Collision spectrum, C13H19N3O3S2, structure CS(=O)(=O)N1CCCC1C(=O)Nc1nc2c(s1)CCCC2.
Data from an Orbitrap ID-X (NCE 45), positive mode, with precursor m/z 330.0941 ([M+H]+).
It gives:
70.065  0.384, 148.042  1.000, 155.064  0.320, 330.094  0.035
